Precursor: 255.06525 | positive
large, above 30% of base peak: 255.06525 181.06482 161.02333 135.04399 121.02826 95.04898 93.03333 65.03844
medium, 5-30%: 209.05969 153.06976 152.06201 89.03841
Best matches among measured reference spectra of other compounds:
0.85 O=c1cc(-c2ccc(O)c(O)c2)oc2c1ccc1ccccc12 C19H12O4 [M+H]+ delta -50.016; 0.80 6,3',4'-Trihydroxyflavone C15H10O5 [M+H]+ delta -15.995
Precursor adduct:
[M+H]+
Which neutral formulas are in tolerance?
C15H10O4 (+0.3 ppm), C7H11F5O4 (+0.9 ppm), C12H11FO5 (-4.2 ppm); 14 CHNOPSFCl formulas within 5 ppm
Chemical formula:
C15H10O4
Main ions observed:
95.04898 C6H7O+; 93.03333 C6H5O+; 65.03844 C5H5+
State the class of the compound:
Flavonoids
Structural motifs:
phenol; benzene ring
Compound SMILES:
c1(-c2ccc(O)c(O)c2)cc(=O)c2ccccc2o1
Compound:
3',4'-Dihydroxyflavone
Instrument:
Orbitrap ID-X
Collision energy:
NCE 60%
